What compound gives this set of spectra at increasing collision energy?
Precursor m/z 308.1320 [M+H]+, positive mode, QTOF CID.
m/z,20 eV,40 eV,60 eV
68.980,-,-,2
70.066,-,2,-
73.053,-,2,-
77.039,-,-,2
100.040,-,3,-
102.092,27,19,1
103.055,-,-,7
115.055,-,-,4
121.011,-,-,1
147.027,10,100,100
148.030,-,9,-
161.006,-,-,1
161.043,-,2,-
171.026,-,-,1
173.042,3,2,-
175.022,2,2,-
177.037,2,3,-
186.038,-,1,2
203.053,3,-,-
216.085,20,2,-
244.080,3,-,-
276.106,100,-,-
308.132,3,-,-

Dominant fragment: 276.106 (C15H18NO2S+) at low energy, 147.027 (C9H7S+) at high energy.
- Write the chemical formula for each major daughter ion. 276.106 C15H18NO2S+; 216.085 C13H14NS+; 147.027 C9H7S+; 102.092 C5H12NO+
- Which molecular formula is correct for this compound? C16H21NO3S
- Which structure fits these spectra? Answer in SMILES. CCN(CC(OC)OC)C(=O)Cc1csc2ccccc12
- State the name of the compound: 2-(1-benzothiophen-3-yl)-N-(2,2-dimethoxyethyl)-N-ethylacetamide
